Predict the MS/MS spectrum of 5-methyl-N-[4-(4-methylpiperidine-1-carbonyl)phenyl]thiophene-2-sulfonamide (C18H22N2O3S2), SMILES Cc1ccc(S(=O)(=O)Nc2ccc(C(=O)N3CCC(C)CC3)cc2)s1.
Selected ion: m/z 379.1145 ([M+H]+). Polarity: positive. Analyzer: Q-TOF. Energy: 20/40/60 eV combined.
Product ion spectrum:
# Intense, 30-100%
379.1153	280.0105
# Moderate, 5-30%
218.1421	181.9912	119.0369	120.0446	160.9731
# Faint, 0-5%
98.0969	91.0418	113.0059
